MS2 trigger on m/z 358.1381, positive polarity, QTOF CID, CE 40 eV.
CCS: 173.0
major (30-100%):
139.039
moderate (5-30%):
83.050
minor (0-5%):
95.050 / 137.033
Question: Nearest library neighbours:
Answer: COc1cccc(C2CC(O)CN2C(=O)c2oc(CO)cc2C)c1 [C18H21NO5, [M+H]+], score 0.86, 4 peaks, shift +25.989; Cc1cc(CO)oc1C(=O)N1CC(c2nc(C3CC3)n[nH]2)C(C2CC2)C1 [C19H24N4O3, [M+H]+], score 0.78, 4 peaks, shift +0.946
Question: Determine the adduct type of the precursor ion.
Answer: [M+H]+
Question: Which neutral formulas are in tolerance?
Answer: C16H18F3N3O3 (+2.2 ppm), C20H21FNO2P (+4.0 ppm), C10H19F3N7O2P (+5.1 ppm), C11H16F5N7O (-7.9 ppm); 76 CHNOPSFCl formulas within 10 ppm
Question: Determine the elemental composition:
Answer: C16H18F3N3O3
Question: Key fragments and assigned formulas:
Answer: 139.039 C7H7O3+; 95.050 C6H7O+; 83.050 C5H7O+
Question: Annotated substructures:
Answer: amide; alcohol; piperidine; furan; pyrazole; trifluoromethyl
Question: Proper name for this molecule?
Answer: (4-methyl-5-{4-[3-(trifluoromethyl)-1H-pyrazol-1-yl]piperidine-1-carbonyl}furan-2-yl)methanol
Question: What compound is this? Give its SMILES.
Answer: Cc1cc(CO)oc1C(=O)N1CCC(n2ccc(C(F)(F)F)n2)CC1
